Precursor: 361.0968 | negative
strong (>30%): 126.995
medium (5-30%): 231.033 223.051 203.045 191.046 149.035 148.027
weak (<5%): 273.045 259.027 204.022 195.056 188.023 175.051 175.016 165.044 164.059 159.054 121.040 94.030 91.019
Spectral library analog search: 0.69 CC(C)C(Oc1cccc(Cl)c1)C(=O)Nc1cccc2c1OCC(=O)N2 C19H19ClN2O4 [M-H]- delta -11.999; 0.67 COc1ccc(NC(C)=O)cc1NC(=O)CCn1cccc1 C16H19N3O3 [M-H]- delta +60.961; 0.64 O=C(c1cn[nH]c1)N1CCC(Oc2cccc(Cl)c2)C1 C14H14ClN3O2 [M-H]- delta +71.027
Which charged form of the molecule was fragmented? [M-H]-
Candidate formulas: C12H23FO9S (-1.7 ppm), C18H19ClN2O4 (+2.0 ppm), C17H24Cl2O4 (-3.0 ppm), C16H15F5N2O2 (-3.6 ppm); 116 CHNOPSFCl formulas within 10 ppm
Give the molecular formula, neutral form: C18H19ClN2O4
Elemental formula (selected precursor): C18H18ClN2O4-
Give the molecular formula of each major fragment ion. 191.046 C9H7N2O3-; 175.051 C9H7N2O2-; 126.995 C6H4ClO-
Structure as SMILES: COc1ccc(NC(C)=O)cc1NC(=O)C(C)Oc1cccc(Cl)c1
Instrument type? Bruker timsTOF Pro 2
Energy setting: 60 eV
CCS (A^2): 188.5
